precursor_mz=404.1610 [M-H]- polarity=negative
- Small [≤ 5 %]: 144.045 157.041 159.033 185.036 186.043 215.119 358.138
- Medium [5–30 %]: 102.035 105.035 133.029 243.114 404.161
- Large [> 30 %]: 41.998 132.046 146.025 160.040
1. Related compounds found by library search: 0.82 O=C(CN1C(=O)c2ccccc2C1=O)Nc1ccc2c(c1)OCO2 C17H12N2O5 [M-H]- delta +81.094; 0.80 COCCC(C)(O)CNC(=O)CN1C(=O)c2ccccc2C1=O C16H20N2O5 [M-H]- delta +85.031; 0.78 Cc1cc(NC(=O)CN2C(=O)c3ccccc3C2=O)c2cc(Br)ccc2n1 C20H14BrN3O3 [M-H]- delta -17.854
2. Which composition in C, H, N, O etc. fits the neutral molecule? C23H23N3O4
3. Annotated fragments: 243.114 C14H15N2O2-; 160.040 C9H6NO2-; 146.025 C8H4NO2-; 132.046 C8H6NO-; 41.998 CNO-
4. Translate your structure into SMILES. CC(C)CN1C(=O)CCc2cc(NC(=O)CN3C(=O)c4ccccc4C3=O)ccc21
5. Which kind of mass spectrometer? Orbitrap ID-X, MSn scans merged into one pseudo-MS2
6. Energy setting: NCE 20/40/45/60 merged
